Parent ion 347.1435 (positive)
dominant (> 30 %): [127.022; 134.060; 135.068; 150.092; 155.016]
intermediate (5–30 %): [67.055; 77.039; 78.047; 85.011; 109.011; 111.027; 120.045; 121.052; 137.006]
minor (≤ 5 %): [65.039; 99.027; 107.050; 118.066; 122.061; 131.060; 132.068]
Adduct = [M+H]+
Formula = C18H22N2O3S
Fragments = 155.016 C7H7O2S+; 150.092 C9H12NO+; 135.068 C8H9NO+; 134.060 C8H8NO+; 127.022 C6H7OS+
Diagnostic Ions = 77.039 = phenyl
Smiles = COc1ccccc1N1CCN(Cc2cc(C(=O)O)sc2C)CC1
Instrument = Bruker timsTOF Pro 2
Collision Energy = 60 eV
Ccs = 188.3
